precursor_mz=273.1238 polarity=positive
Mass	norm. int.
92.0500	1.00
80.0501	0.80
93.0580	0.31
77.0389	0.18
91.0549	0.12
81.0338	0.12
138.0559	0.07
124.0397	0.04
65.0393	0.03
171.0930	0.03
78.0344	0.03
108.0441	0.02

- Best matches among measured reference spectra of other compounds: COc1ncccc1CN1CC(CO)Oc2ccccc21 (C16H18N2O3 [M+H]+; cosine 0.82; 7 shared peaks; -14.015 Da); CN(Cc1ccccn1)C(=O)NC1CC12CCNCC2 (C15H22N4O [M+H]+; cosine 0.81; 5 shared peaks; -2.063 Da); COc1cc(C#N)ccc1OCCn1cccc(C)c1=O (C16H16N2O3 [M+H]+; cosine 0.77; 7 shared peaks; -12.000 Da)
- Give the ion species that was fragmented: [M+H]+
- Which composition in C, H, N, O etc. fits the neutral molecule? C15H16N2O3
- What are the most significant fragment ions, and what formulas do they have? 93.0580 C6H7N+; 92.0500 C6H6N+; 80.0501 C5H6N+
- What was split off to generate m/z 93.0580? C9H10NO3
- Structure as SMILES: Cc1cncc(C(=O)OCc2cccc(OCC)n2)c1
- State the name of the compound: (6-ethoxypyridin-2-yl)methyl 5-methylpyridine-3-carboxylate
- MS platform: Bruker timsTOF Pro 2
- CE: 60 eV
- CCS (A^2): 166.3
